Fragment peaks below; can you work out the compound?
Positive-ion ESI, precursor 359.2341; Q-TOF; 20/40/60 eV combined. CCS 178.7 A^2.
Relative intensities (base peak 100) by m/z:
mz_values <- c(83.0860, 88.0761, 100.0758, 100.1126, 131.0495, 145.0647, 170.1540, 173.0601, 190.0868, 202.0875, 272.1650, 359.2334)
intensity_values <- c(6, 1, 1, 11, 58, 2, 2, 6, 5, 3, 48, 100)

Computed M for [M+H]+: 359.2341 - 1.0073 = 358.2268
Formula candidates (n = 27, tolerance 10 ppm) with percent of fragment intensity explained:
C14H30N8OS +1.4 ppm, 58%
C21H30N2O3 +3.3 ppm, 100%
C16H31ClN6O +5.7 ppm, 58%
C18H32ClFN4 -8.7 ppm, 57%
Best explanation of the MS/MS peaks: C21H30N2O3 (+3.3 ppm, RDBE 8).
Diagnostic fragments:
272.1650 C17H22NO2+, loss of morpholine (C4H9NO)
190.0868 C11H12NO2+, loss of C10H19NO
173.0601 C11H9O2+, loss of C10H22N2O
131.0495 C9H7O+, loss of C12H24N2O2
100.1126 C6H14N+, loss of C15H17NO3
83.0860 C6H11+, loss of C15H20N2O3
Product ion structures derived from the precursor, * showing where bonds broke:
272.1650 *C(CNC(=O)CCc1cc2ccccc2o1)CC(C)C
190.0868 *NC(=O)CCc1cc2ccccc2o1
173.0601 *C(=O)CCc1cc2ccccc2o1
131.0495 *Cc1cc2ccccc2o1
Formula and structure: C21H30N2O3; CC(C)CC(CNC(=O)CCc1cc2ccccc2o1)N1CCOCC1
